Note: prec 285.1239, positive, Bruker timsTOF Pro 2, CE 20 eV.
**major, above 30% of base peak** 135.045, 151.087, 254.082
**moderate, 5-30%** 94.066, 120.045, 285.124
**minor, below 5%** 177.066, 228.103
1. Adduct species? [M+H]+
2. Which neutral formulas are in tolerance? C8H18ClFN6O2 (+0.9 ppm), C9H22ClN4O2P (-0.9 ppm), C16H16N2O3 (+1.9 ppm), C13H17FN2O4 (-2.2 ppm), C9H21FN4OS2 (+8.9 ppm); 32 CHNOPSFCl formulas within 10 ppm
3. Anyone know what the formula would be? C16H16N2O3
4. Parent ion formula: C16H17N2O3+
5. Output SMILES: CNC(=O)c1cccc(NC(=O)c2cc(C)ccc2O)c1
